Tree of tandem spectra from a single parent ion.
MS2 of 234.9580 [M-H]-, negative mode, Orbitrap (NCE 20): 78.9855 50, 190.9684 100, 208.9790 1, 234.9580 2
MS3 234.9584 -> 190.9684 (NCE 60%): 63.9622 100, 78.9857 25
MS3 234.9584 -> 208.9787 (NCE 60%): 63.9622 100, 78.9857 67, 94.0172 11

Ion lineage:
C6H4ClN2O4S- -(CO2)-> C5H4ClN2O2S-
- Elemental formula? C6H5ClN2O4S
- What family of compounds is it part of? Organoheterocyclic compounds > Diazines > Pyrimidines and pyrimidine derivatives
- Please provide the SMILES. CS(=O)(=O)c1ncc(Cl)c(C(=O)O)n1
